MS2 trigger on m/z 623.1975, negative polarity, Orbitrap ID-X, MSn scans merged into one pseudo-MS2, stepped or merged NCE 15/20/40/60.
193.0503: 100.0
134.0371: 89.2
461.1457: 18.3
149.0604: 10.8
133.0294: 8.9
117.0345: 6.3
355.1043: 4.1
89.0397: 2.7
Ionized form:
[M-H]-
Calculate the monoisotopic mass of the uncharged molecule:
624.2054
Formulas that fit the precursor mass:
C25H39F6N2O3PS2 (+0.6 ppm), C29H36O15 (-1.0 ppm), C25H37N8O5PS2 (-2.9 ppm), C35H33FN4O2S2 (+3.0 ppm), C27H37N4O9PS (+4.6 ppm); 469 CHNOPSFCl formulas within 5 ppm
From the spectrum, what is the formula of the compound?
C29H36O15
Major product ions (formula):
461.1457 C23H25O10-; 193.0503 C10H9O4-; 134.0371 C8H6O2-
Neutral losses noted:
C6H10O5 (an anhydrohexose) to 461.1457
Structure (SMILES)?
c1cc(COC(=O)C=Cc2ccc(OC3OC(CO)C(O)C(O)C3O)c(OC)c2)ccc1OC1OC(CO)C(O)C(O)C1O
What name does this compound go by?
Bletilloside A
